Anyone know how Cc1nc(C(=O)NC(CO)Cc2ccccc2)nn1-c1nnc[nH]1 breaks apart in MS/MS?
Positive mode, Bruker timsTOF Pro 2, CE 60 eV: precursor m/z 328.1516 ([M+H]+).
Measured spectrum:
{65.0389, 5}
{77.0391, 3} <C6H5+>
{79.0546, 4} <C6H7+>
{91.0546, 100} <C7H7+>
{96.0308, 3}
{105.0699, 8} <C8H9+>
{108.0312, 42}
{115.0549, 17} <C9H7+>
{117.0704, 14} <C9H9+>
{136.0260, 83}
{176.0673, 3} <C6H6N7+>
{177.0526, 90} <C6H5N6O+>
Collision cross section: 178.6
